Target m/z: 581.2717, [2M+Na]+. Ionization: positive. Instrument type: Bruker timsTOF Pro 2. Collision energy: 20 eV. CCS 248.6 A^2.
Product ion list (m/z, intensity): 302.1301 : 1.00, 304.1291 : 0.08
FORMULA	C14H21N3OS
